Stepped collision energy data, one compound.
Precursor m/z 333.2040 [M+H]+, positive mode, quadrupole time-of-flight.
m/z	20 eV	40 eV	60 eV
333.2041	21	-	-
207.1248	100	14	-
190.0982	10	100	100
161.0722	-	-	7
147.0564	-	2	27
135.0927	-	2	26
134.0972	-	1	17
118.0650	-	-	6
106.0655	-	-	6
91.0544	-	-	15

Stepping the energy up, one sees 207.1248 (C10H15N4O+) lose its lead to 190.0982 (C10H12N3O+).
{"fragments": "207.1248 C10H15N4O+; 190.0982 C10H12N3O+; 147.0564 C8H7N2O+; 135.0927 C8H11N2+", "formula": "C16H24N6O2", "smiles": "CC(C)(C)c1nnc(CN2CCCC(c3cc(C(N)=O)[nH]n3)C2)o1"}
